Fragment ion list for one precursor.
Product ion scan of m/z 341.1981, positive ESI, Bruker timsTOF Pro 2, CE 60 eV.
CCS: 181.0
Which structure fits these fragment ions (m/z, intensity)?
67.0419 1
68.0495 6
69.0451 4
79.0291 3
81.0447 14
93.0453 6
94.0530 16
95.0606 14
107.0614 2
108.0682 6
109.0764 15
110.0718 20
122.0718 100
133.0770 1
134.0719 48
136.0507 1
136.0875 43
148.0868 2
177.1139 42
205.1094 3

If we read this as [M+H]+, the neutral should be 341.1981 - 1.0073 = 340.1908 Da.
formula_candidates=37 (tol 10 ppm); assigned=C19H24N4O2; error=+2.6 ppm; rdbe=10
With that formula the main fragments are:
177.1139 C9H13N4+, loss of C10H12O2
136.0875 C7H10N3+, loss of C12H15NO2
134.0719 C7H8N3+, loss of C12H17NO2
122.0718 C6H8N3+, loss of C13H17NO2
110.0718 C5H8N3+, loss of C14H17NO2
Substructure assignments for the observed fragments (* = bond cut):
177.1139 *N1CCN(c2ccnc(C)n2)CC1
110.0718 *N(*)c1ccnc(C)n1
These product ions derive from Cc1nccc(N2CCN(C(=O)COc3c(C)cccc3C)CC2)n1, molecular formula C19H24N4O2.
